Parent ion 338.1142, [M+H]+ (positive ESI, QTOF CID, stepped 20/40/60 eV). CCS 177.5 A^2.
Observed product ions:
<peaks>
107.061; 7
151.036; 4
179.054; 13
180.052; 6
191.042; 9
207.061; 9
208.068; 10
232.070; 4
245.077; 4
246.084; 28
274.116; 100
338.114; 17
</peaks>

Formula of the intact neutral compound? C16H17F2N3OS. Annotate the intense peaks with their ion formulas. 274.116 C15H14F2N3+; 246.084 C13H10F2N3+; 208.068 C10H8F2N3+; 191.042 C10H5F2N2+. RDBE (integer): 9. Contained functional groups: benzene ring; aryl fluoride. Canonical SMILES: c1(NCC2(S(C)=O)CCC2)ccc(-c2c(F)cccc2F)nn1.
